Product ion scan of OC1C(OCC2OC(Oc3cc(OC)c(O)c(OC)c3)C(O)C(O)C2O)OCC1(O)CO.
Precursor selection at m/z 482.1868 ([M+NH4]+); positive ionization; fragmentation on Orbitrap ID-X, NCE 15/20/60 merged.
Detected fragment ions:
57.0334 20 C3H5O+
69.0333 44 C4H5O+
85.0282 33 C4H5O2+
97.0284 23 C5H5O2+
111.0439 20 C6H7O2+
115.0391 52 C5H7O3+
133.0497 61 C5H9O4+
139.0390 47 C7H7O3+
171.0656 100 C8H11O4+
195.0656 36 C10H11O4+
213.0764 39 C10H13O5+
267.0867 56 C13H15O6+
